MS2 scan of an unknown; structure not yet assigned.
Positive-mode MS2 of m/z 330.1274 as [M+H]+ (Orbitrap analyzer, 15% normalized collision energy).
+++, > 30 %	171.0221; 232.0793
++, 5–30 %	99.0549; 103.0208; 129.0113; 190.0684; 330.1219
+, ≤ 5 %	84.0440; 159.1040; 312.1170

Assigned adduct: [M+H]+. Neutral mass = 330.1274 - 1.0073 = 329.1201 Da.
Within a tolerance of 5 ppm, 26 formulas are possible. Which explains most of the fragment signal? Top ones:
C9H21ClFN7OS +0.1 ppm, 100%
C8H21FN7O2PS +0.7 ppm, 100%
C17H19N3O2S +1.0 ppm, 100%
C14H20FN3O3S -2.5 ppm, 100%
Rather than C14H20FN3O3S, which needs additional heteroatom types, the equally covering C17H19N3O2S is selected (+1.0 ppm, RDBE 10).
Major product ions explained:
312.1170 C17H18N3OS+, loss of water (H2O)
232.0793 C13H14NOS+, loss of C4H6N2O
190.0684 C11H12NS+, loss of C6H8N2O2
171.0221 C6H7N2O2S+, loss of C11H13N
129.0113 C4H5N2OS+, loss of C13H15NO
99.0549 C4H7N2O+, loss of C13H13NOS
Structural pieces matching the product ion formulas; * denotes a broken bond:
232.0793 *C(=O)CSc1cn(CCC)c2ccccc12
190.0684 *Sc1cn(CCC)c2ccccc12
171.0221 *SCC(=O)Nc1cc(C)on1
99.0549 *Nc1cc(C)on1
Formula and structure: C17H19N3O2S; CCCn1cc(SCC(=O)Nc2cc(C)on2)c2ccccc21
